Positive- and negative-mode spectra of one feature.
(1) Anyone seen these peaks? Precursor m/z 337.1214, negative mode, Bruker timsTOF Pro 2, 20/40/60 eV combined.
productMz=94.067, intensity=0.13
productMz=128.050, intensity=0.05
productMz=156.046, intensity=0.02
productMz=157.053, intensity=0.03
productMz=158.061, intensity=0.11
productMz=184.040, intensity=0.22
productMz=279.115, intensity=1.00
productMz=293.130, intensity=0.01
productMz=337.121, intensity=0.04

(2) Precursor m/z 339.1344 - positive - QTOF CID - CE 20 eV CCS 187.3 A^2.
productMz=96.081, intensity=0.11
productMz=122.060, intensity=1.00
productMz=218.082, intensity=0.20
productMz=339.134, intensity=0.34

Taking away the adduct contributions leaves 338.1287 from 337.1214 as [M-H]-; 338.1271 from 339.1344 as [M+H]+.
Empirical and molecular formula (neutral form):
C19H18N2O4
Assign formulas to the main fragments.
from the [M+H]+ precursor, 218.082 C12H12NO3+, 122.060 C7H8NO+, 96.081 C6H10N+
Assigned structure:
Cc1cc(C(=O)Nc2ccc(OCC(=O)O)c3ccccc23)c(C)[nH]1
